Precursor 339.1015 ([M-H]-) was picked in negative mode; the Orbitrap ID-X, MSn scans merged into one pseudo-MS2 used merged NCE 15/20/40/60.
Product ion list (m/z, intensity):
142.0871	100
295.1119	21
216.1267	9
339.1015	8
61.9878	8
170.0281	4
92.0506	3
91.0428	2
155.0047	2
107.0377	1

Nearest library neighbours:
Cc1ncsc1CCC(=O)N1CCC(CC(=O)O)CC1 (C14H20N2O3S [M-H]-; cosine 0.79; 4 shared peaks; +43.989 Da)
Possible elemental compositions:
C14H22ClFO6 (-0.3 ppm), C15H20N2O5S (-1.5 ppm), C11H14ClFN10 (+3.6 ppm); 40 CHNOPSFCl formulas within 5 ppm
Elemental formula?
C15H20N2O5S
Any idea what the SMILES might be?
CS(=O)(=O)c1ccc(NC(=O)N2CCCC(CC(=O)O)C2)cc1
